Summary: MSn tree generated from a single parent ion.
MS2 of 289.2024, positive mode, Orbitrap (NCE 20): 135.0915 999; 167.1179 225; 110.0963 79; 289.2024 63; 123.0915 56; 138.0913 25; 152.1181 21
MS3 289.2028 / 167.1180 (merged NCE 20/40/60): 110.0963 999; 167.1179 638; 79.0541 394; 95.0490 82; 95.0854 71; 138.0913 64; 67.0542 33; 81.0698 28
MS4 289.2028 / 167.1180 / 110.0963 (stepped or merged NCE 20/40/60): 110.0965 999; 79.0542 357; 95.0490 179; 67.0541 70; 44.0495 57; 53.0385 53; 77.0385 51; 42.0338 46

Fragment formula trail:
C16H25N4O+, minus C7H10N2 gives C9H15N2O+, minus C2H3NO gives C7H12N+
Which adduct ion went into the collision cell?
[M+H]+
Which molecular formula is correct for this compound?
C16H24N4O
Q: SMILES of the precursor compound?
Cn1ncc(C2CC2)c1CNC(=O)C1NCC12CCCC2
